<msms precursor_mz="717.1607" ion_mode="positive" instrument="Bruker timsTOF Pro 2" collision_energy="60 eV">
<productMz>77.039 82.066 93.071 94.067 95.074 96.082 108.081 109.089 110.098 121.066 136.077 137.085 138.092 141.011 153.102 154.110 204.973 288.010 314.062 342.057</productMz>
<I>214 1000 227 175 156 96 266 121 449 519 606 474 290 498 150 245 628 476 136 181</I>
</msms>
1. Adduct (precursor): [2M+H]+
2. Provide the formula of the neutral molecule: C15H19ClN2O4S
3. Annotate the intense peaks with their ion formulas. 136.077 C8H10NO+; 121.066 C8H9O+; 82.066 C5H8N+
4. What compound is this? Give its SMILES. COc1ccc(Cl)c(S(=O)(=O)NC2CCC(=O)NC2C2CC2)c1
5. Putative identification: 2-chloro-N-(2-cyclopropyl-6-oxopiperidin-3-yl)-5-methoxybenzene-1-sulfonamide
